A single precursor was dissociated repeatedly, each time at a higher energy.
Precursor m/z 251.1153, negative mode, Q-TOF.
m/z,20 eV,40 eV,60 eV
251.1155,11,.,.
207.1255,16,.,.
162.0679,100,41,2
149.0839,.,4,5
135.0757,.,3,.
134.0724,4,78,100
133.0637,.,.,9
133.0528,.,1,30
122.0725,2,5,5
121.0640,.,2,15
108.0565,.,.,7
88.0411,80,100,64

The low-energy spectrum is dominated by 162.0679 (C8H8N3O-), the high-energy spectrum by 134.0724 (C7H8N3-).
Which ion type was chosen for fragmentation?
[M-H]-
Write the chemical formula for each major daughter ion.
207.1255 C10H15N4O-; 162.0679 C8H8N3O-; 134.0724 C7H8N3-; 133.0528 C6H5N4-; 88.0411 C3H6NO2-
Which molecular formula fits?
C11H16N4O3
Can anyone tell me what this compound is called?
2-[2-(3-cyclopropyl-1-methyl-1H-1,2,4-triazol-5-yl)-N-methylacetamido]acetic acid
Please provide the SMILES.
C(=O)(Cc1nc(C2CC2)nn1C)N(C)CC(=O)O
